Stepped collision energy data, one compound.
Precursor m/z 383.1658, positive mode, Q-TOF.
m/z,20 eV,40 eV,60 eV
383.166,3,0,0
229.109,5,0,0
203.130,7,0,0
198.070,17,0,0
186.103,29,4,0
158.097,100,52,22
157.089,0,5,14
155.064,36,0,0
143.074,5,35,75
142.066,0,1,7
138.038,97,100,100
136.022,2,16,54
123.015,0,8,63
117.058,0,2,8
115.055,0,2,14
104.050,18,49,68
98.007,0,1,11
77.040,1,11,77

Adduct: [M+H]+
Fragments: 198.070 C8H12N3OS+; 186.103 C11H12N3+; 155.064 C7H11N2S+; 138.038 C7H8NS+; 136.022 C7H6NS+; 123.015 C6H5NS+; 98.007 C4H4NS+; 77.040 C6H5+
Formula: C19H22N6OS
Smiles: CC(C)(NC(=O)NC(c1nccs1)C1CC1)c1cn(-c2ccccc2)nn1
Name: 3-[cyclopropyl(1,3-thiazol-2-yl)methyl]-1-[2-(1-phenyl-1H-1,2,3-triazol-4-yl)propan-2-yl]urea
